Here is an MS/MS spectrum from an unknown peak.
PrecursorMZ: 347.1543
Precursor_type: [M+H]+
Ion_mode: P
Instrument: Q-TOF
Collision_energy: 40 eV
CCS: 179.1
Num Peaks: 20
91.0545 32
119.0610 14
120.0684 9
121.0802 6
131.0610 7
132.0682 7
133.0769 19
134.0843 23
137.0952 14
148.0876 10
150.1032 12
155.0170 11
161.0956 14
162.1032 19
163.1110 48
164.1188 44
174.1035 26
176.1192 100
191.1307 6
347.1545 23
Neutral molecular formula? C17H22N4O2S
Name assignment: N,N-dimethyl-6-[1-(2-methylbenzenesulfonyl)pyrrolidin-2-yl]pyridazin-3-amine
Predicted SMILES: Cc1ccccc1S(=O)(=O)N1CCCC1c1ccc(N(C)C)nn1
